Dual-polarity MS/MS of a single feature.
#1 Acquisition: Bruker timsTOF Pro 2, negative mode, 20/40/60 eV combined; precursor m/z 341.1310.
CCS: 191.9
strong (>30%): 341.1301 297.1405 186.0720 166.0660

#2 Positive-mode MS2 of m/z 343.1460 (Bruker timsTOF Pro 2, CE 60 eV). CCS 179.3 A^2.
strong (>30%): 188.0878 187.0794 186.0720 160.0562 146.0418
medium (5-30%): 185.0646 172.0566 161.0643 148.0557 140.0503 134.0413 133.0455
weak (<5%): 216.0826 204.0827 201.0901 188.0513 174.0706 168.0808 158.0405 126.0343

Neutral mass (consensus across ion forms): 342.1383 from 341.1310 as [M-H]-, 342.1387 from 343.1460 as [M+H]+
Formula: C19H19FN2O3
Fragments: from the [M-H]- precursor, 297.1405 C18H18FN2O-; 186.0720 C12H9FN-; 166.0660 C12H8N-
Smiles: O=C(O)C1CCCN(C(=O)c2cc(C3CC3)nc3ccc(F)cc23)C1
